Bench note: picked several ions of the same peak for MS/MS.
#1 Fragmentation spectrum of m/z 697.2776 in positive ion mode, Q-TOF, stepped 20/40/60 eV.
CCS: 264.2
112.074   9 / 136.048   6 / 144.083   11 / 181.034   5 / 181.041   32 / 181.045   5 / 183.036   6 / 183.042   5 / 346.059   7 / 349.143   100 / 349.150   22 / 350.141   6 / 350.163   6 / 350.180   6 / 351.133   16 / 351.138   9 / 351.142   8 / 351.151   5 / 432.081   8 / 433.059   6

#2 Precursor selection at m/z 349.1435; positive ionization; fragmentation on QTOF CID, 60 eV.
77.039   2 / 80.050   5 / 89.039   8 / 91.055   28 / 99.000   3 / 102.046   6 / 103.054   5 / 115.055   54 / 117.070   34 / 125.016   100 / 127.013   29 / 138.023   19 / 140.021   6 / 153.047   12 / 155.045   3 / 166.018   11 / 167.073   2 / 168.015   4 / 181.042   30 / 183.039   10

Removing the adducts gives 348.1352 from 697.2776 as [2M+H]+, 348.1362 from 349.1435 as [M+H]+.
Formula	C17H21ClN4O2
Fragments	from the [M+H]+ precursor, 181.042 C10H10ClO+, 125.016 C7H6Cl+, 117.070 C9H9+, 115.055 C9H7+, 91.055 C7H7+
Smiles	COC1CN(C(=O)c2ccc(C(C)C)c(Cl)c2)CC1c1c[nH]nn1
